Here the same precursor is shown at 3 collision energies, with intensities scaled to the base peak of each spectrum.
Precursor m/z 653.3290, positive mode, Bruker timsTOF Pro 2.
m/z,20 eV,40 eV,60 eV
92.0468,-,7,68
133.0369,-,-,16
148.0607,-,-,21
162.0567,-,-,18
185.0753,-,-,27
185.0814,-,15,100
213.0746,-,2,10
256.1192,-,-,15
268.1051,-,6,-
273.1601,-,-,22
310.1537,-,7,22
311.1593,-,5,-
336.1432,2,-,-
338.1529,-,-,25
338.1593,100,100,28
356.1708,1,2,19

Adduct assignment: [2M+Na]+. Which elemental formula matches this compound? C16H21N5O2. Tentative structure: n1nc(C(C)C)n(CC(=O)N2CC(CC)Oc3ccccc32)n1. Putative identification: 1-(2-ethyl-3,4-dihydro-2H-1,4-benzoxazin-4-yl)-2-[5-(propan-2-yl)-1H-1,2,3,4-tetrazol-1-yl]ethan-1-one.
